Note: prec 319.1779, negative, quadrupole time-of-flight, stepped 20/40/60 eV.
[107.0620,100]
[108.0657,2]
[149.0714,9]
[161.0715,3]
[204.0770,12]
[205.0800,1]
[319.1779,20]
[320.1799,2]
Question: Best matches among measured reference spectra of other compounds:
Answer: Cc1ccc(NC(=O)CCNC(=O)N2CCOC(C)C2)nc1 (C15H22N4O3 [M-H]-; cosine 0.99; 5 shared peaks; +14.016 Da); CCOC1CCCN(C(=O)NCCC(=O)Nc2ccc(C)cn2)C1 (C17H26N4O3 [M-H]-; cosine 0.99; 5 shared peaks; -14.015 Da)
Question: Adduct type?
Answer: [M-H]-
Question: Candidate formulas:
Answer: C16H24N4O3 (+1.0 ppm), C13H25FN4O4 (-2.5 ppm), C10H25N8O2P (+4.3 ppm); 19 CHNOPSFCl formulas within 10 ppm
Question: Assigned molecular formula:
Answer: C16H24N4O3
Question: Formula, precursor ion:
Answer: C16H23N4O3-
Question: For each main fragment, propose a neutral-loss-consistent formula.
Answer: 204.0770 C10H10N3O2-, 149.0714 C8H9N2O-, 107.0620 C6H7N2-
Question: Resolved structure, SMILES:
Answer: c1(NC(=O)CCNC(=O)N2CC(C)OC(C)C2)ccc(C)cn1
